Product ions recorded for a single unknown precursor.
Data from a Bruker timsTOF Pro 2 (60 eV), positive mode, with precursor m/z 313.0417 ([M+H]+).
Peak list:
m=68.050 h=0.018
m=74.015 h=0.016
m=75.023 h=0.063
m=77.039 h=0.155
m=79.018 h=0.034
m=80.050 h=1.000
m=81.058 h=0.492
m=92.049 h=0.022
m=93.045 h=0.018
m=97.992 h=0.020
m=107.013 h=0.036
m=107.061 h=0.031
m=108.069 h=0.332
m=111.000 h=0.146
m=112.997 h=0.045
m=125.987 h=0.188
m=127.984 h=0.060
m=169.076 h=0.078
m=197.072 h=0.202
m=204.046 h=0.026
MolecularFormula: C13H13ClN2O3S
Compound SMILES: COc1ccc(S(=O)(=O)Nc2cc(C)ccn2)cc1Cl
